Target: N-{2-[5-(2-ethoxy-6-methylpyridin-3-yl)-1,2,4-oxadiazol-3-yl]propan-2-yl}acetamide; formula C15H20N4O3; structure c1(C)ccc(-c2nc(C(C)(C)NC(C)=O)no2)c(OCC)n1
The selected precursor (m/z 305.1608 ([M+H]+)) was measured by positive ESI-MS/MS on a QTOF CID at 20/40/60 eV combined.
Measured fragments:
80.050 <11> [C5H6N+]
92.050 <3> [C6H6N+]
95.062 <3> [C5H7N2+]
100.076 <30> [C5H10NO+]
108.045 <18> [C6H6NO+]
120.045 <2> [C7H6NO+]
135.056 <2>
136.040 <100>
138.055 <3>
151.051 <3> [C7H7N2O2+]
164.071 <50>
218.093 <11> [C11H12N3O2+]
246.124 <48> [C13H16N3O2+]
263.151 <4> [C13H19N4O2+]
305.161 <30> [C15H21N4O3+]
